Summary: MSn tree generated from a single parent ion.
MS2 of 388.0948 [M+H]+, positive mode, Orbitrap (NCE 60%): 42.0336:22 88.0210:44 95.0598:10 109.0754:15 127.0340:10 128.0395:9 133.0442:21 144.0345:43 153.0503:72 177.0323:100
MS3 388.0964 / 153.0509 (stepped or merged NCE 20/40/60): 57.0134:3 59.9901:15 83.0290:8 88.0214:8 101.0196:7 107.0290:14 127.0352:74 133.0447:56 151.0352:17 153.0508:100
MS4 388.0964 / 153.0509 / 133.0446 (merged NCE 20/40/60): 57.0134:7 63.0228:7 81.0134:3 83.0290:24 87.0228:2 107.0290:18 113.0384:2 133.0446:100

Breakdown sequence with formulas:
C16H20F2N3O2S2+, minus C7H13N3O2S2 gives C9H7F2+, minus FH gives C9H6F+
1. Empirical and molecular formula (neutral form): C16H19F2N3O2S2
2. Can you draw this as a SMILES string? Cc1nc(S(=O)(=O)N2CCSC(c3cc(F)ccc3F)CC2)cn1C
